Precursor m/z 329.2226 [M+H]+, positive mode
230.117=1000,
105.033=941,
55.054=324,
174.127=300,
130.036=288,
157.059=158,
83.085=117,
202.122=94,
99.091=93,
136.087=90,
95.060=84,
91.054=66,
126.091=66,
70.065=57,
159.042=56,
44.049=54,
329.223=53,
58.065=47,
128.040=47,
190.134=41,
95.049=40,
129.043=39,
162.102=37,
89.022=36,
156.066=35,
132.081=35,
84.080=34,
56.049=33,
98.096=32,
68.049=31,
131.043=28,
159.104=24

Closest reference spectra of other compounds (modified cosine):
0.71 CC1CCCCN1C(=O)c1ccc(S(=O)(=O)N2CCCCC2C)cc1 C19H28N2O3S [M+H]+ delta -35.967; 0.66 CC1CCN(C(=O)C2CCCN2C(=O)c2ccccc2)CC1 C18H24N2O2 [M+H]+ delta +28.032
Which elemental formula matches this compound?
C20H28N2O2
Instrument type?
Orbitrap ID-X
Which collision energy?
NCE 60%
